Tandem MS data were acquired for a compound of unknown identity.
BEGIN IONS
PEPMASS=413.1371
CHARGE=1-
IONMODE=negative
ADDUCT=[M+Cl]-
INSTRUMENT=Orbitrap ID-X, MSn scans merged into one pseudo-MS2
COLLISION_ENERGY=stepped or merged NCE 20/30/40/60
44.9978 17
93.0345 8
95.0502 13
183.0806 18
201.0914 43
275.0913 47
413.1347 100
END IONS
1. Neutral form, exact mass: 378.1679
2. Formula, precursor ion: C20H26ClO7-
3. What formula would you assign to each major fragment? 201.0914 C13H13O2-; 44.9978 CHO2-
4. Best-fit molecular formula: C20H26O7
5. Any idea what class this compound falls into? Lipids and lipid-like molecules > Prenol lipids > Terpene lactones
6. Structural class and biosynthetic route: Terpenoids / Sesquiterpenoids / Germacrane sesquiterpenoids
7. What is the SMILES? C=C1C(=O)OC2C=C(CO)CCC=C(C=O)C(O)C(OC(=O)C(C)CC)C12
